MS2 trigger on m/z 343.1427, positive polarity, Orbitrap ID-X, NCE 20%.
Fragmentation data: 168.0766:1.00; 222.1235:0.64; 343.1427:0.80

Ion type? [M+H]+
Molecular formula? C14H22N4O4S
What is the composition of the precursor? C14H23N4O4S+
Annotated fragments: 222.1235 C11H16N3O2+; 168.0766 C7H10N3O2+
Structure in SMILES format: Cn1cc(N2CCC(NS(=O)(=O)C3CC3)CC2)c(=O)n(C)c1=O
